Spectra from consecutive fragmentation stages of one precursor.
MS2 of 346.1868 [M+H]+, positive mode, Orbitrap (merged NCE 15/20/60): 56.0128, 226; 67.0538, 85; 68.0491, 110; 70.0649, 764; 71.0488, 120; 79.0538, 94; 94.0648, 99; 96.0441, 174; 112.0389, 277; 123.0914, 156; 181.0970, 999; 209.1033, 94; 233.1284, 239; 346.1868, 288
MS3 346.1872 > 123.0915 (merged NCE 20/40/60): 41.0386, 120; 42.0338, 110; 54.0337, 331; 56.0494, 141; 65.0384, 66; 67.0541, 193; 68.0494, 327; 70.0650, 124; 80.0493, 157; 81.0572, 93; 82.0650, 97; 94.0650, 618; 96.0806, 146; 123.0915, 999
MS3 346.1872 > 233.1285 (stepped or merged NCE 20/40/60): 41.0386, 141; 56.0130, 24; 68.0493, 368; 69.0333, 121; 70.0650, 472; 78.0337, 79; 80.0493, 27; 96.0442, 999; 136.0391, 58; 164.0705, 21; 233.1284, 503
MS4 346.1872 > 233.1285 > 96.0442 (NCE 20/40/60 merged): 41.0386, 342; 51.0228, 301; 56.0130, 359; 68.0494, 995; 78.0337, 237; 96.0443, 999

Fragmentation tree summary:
C17H24N5O3+ -(C4H7N3O)-> C13H17N2O2+ -(C8H11NO)-> C5H6NO+
{"formula": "C17H23N5O3", "smiles": "CCOc1ccccc1NC(=O)N1CCC(n2cc(COC)nn2)C1"}
